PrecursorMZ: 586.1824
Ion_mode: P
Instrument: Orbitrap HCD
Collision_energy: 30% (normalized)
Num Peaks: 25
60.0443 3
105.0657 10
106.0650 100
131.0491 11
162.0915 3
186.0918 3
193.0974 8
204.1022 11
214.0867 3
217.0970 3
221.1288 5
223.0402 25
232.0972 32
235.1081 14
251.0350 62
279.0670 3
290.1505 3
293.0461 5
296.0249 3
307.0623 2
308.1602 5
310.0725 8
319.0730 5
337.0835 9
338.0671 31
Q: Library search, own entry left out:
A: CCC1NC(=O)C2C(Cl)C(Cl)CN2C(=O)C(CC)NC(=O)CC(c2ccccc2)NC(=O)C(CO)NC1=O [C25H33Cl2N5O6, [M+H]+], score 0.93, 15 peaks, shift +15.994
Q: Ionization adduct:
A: [M+H]+
Q: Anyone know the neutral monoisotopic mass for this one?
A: 585.1757
Q: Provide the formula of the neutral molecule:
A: C25H33Cl2N5O7
Q: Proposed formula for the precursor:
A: C25H34Cl2N5O7+
Q: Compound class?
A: Peptidomimetics / Hybrid peptides
Q: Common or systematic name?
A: Astin A
Q: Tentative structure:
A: C12C(=O)NC(CC)C(=O)NC(CO)C(=O)NC(c3ccccc3)CC(=O)NC(C(C)O)C(=O)N1CC(Cl)C2Cl
Q: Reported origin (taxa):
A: Aster tataricus
